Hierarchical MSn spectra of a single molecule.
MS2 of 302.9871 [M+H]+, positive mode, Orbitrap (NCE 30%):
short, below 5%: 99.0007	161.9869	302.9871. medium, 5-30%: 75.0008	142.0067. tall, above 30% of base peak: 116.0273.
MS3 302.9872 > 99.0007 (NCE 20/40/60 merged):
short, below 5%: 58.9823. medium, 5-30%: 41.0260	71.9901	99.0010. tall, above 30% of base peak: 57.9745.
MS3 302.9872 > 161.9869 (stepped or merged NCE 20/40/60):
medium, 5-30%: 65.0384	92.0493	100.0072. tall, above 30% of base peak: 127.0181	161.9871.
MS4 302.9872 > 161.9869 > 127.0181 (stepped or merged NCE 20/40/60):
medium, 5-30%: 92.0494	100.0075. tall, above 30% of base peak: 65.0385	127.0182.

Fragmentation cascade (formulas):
C10H9Cl2N4OS+ -(C7H6Cl2N2O)-> C3H3N2S+
C10H9Cl2N4OS+ -(C4H3N3OS)-> C6H6Cl2N+ -(Cl)-> C6H6ClN+
- Composition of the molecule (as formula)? C10H8Cl2N4OS
- Give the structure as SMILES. Cc1nnc(NC(=O)Nc2ccc(Cl)c(Cl)c2)s1
